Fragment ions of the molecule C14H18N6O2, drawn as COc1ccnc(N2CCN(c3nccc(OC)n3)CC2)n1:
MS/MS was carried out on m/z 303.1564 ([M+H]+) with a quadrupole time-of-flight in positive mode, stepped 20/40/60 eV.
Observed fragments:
> 83.0618: 5 C4H7N2+
> 93.0458: 2 C5H5N2+
> 95.0616: 7
> 96.0454: 4
> 109.0407: 10 C5H5N2O+
> 109.0645: 2
> 111.0565: 2 C5H7N2O+
> 124.0878: 5 C6H10N3+
> 136.0517: 2 C6H6N3O+
> 137.0600: 4
> 152.0829: 82 C7H10N3O+
> 178.0986: 10 C9H12N3O+
> 303.1570: 100 C14H19N6O2+
